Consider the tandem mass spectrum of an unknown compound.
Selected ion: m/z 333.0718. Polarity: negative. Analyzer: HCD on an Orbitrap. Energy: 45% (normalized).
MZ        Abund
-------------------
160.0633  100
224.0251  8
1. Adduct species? [M-H]-
2. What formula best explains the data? C16H15FN2O3S
3. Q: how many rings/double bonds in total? 10
4. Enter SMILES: CN1C(=O)Cc2cc(NS(=O)(=O)Cc3ccc(F)cc3)ccc21
